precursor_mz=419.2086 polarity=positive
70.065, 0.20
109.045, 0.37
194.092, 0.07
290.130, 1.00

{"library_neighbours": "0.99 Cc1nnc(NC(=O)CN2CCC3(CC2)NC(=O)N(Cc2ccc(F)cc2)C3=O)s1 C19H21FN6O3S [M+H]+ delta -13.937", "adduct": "[M+H]+", "neutral_mass": "418.2016", "candidate_formulas": "C21H27FN4O4 (-0.7 ppm), C15H35ClN4O5S (-0.8 ppm), C24H26N4O3 (+2.0 ppm); 61 CHNOPSFCl formulas within 5 ppm", "formula": "C21H27FN4O4", "fragments": "290.130 C15H17FN3O2+, 194.092 C9H12N3O2+, 109.045 C7H6F+, 70.065 C4H8N+", "smiles": "O=C(CN1CCC2(CC1)NC(=O)N(Cc1ccc(F)cc1)C2=O)NCC1CCCO1", "instrument": "Orbitrap ID-X", "collision_energy": "NCE 60"}
